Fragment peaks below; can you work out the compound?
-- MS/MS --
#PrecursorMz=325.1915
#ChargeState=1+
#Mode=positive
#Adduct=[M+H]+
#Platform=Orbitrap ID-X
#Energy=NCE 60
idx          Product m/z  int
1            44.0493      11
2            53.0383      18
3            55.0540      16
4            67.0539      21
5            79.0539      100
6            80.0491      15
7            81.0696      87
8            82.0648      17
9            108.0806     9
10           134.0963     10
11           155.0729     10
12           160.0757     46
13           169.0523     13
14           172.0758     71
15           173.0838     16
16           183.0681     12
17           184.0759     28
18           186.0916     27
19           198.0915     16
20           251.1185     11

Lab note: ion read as [M+H]+, so M = 325.1915 - 1.0073 = 324.1842 Da.
Mass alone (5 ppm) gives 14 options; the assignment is C20H24N2O2, error +1.4 ppm, RDBE 10.
Consistent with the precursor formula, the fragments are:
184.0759 C12H10NO+, loss of C8H15NO
172.0758 C11H10NO+, loss of C9H15NO
160.0757 C10H10NO+, loss of C10H15NO
81.0696 C6H9+, loss of C14H16N2O2
79.0539 C6H7+, loss of C14H18N2O2
Candidate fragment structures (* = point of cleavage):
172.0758 *C(*)c1ccnc2ccc(OC)cc12
160.0757 *c1ccnc2ccc(OC)cc12
Structure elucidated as C=CC1CN2CCC1CC2C(O)c1ccnc2ccc(OC)cc12; its formula is C20H24N2O2.
Metabolite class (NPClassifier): Alkaloids > Tryptophan alkaloids
Primary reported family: Rubiaceae
